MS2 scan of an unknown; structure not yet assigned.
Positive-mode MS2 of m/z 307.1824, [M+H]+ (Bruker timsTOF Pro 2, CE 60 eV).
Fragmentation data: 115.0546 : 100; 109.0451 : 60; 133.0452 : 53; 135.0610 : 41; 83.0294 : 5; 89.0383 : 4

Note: [M+H]+ assumed; M = 307.1824 - 1.0073 = 306.1751 Da.
Mass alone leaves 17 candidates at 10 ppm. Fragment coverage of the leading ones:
C17H23FN2O2 +2.5 ppm, 100%
C17H26N2OS -4.8 ppm, 100%
C12H26N4O3S +8.4 ppm, 61%
Equal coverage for C17H23FN2O2 and C17H26N2OS in the MS/MS; the formula we report is C17H23FN2O2 (+2.5 ppm, RDBE 7).
Annotated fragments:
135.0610 C9H8F+, loss of C8H16N2O2
133.0452 C9H6F+, loss of C8H18N2O2
115.0546 C9H7+, loss of C8H17FN2O2
109.0451 C7H6F+, loss of C10H18N2O2; fluorobenzyl
89.0383 C7H5+, loss of C10H19FN2O2
For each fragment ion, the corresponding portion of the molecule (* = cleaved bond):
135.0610 *C1(c2ccc(F)cc2)CC1
133.0452 *C1(c2ccc(F)cc2)CC1
115.0546 *c1ccc(C2(*)CC2)cc1
Formula C17H23FN2O2 - structure CC(O)CN1CCN(C(=O)C2(c3ccc(F)cc3)CC2)CC1.
